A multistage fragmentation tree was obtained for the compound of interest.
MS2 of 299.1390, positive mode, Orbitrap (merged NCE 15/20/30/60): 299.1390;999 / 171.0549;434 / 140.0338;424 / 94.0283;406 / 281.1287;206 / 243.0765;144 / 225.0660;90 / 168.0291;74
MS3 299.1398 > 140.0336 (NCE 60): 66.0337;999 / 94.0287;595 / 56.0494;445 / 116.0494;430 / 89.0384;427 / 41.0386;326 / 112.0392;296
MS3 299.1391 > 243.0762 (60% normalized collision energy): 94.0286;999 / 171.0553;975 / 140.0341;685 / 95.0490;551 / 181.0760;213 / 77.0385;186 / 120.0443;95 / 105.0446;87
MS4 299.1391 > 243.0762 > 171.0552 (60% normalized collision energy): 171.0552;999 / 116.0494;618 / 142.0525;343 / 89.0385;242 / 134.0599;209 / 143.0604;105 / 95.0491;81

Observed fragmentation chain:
C17H19N2O3+ -(C4H8)-> C13H11N2O3+ -(C3H4O2)-> C10H7N2O+
PRECURSOR_TYPE: [M+H]+. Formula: C17H18N2O3. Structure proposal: CCCCN(C(=O)c1cccc(C(=O)O)n1)c1ccccc1.
